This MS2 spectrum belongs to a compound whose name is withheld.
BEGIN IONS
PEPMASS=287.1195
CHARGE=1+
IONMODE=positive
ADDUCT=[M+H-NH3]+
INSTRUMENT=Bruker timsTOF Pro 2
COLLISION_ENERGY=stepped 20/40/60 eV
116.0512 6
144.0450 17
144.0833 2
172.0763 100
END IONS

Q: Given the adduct [M+H-NH3]+, what is the neutral mass? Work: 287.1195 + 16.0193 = 303.1388 Da.
Elemental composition C16H18FN3O2 (+1.5 ppm, RDBE 9), picked from 28 formulas within 10 ppm.
Main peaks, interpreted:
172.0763 C11H10NO+, loss of C5H6FNO
144.0450 C6H7FNO2+, loss of C10H9N
116.0512 C5H7FNO+, loss of C11H9NO
This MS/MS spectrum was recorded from CCn1cc(C(=O)N2CC(F)CC2C(N)=O)c2ccccc21, which has the formula C16H18FN3O2.
